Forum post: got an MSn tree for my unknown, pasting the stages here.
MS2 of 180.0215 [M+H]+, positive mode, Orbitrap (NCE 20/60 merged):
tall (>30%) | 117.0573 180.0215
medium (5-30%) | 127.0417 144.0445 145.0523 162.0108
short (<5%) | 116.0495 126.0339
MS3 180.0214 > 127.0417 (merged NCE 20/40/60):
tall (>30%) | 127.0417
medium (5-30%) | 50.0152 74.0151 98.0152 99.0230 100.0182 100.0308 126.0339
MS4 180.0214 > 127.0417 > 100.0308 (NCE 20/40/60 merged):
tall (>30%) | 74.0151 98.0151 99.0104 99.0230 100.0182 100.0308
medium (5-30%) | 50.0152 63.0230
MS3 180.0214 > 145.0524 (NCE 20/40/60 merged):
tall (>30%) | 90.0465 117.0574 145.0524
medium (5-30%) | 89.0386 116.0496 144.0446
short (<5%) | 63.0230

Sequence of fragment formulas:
C9H7ClNO+ -(ClH2O)-> C9H5N+ -(CHN)-> C8H4+
C9H7ClNO+ -(Cl)-> C9H7NO+
{"formula": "C9H6ClNO", "class": "Haloquinolines", "name": "5-CHLORO-8-HYDROXYQUINOLINE", "smiles": "Oc1ccc(Cl)c2cccnc12"}
